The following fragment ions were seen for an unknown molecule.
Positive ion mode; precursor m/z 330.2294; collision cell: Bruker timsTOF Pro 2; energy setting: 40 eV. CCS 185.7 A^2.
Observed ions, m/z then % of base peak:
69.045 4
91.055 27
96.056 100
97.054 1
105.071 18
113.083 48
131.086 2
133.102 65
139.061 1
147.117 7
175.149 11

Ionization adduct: [M+H]+
Molecular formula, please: C18H27N5O
Canonical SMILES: CC(C)c1ccc(C(NC(=O)NCc2ncn(C)n2)C(C)C)cc1
